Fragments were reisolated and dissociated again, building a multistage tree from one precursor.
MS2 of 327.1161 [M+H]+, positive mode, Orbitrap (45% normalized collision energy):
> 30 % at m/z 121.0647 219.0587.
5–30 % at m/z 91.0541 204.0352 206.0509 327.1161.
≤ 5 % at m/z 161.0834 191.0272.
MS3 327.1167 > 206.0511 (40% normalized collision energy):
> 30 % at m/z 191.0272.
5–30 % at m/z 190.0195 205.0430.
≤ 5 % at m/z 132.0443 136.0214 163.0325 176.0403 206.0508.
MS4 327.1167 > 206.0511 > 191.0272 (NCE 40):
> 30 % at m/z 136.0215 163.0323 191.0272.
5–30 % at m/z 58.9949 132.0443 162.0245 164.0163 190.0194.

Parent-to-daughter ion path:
C18H19N2O2S+ -(C8H9O)-> C10H10N2OS+ -(CH3)-> C9H7N2OS+
formula: C18H18N2O2S
smiles: COc1ccc(Nc2nc(Cc3cccc(OC)c3)cs2)cc1
